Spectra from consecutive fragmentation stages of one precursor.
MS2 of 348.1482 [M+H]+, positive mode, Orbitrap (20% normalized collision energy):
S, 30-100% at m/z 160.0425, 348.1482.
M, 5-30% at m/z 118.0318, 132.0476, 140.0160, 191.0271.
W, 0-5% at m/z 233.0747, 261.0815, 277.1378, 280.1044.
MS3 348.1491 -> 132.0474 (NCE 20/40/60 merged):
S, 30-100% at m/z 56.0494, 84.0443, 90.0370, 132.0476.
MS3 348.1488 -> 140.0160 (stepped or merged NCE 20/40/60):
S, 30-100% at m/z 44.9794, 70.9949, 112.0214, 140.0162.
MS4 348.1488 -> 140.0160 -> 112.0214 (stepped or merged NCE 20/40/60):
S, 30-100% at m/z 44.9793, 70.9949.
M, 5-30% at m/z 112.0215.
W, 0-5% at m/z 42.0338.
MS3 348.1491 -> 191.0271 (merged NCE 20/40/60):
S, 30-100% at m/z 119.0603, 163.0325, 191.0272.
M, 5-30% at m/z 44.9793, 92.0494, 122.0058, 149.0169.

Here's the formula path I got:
C16H22N5O2S+ -(C10H16N4O)-> C6H6NOS+ -(CO)-> C5H6NS+
{"formula": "C16H21N5O2S", "smiles": "Cc1cc(CNC(=O)c2sc(C)nc2C)nc(N2CCOCC2)n1"}
